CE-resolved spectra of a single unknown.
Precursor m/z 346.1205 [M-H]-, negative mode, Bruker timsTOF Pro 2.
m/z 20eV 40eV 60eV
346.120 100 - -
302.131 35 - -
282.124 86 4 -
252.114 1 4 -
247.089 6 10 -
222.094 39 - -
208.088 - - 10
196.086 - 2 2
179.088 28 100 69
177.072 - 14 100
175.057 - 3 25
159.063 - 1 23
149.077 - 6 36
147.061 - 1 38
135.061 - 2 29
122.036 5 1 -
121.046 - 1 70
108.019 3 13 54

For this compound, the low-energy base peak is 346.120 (C17H17FN3O4-) and the high-energy base peak is 177.072 (C11H10FO-).
formula	C17H18FN3O4
smiles	O=C(O)Cn1ccc(NC(=O)C2(c3cccc(F)c3)CCOCC2)n1
